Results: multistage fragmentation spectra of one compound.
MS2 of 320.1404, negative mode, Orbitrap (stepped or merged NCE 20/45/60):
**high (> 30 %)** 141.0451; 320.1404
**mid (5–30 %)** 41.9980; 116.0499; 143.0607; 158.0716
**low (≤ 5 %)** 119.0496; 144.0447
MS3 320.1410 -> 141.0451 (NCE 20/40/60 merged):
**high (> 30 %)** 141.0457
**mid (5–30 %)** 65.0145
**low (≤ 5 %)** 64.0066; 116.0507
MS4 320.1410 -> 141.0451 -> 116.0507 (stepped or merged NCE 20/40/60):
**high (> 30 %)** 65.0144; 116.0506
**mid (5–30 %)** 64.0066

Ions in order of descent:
C19H18N3O2- -(C10H13NO2)-> C9H5N2-
Adduct	[M-H]-
Formula	C19H19N3O2
Smiles	c1cc(OC)ccc1CCC(=O)NN=Cc1c[nH]c2ccccc12
